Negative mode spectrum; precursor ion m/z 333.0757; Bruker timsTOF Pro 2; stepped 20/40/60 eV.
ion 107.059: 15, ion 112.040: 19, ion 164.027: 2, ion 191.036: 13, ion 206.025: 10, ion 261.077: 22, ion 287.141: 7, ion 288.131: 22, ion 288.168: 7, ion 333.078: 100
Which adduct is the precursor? [M-H]-. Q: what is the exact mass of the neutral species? 334.0833. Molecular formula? C15H15ClN4O3. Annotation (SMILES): C1CN(C(=O)c2nnn(-c3ccccc3Cl)c2C)CC1C(=O)O.
